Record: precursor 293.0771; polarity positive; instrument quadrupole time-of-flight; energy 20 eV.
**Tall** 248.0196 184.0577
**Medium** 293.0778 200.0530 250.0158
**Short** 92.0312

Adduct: [M+H]+
Exact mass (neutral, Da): 292.0693
Neutral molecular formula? C11H14F2N2O3S
Fragment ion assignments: 248.0196 C9H8F2NO3S+; 184.0577 C9H8F2NO+; 92.0312 C3H4F2N+
2D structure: CN(C(=O)C(F)F)c1ccc(S(=O)(=O)N(C)C)cc1
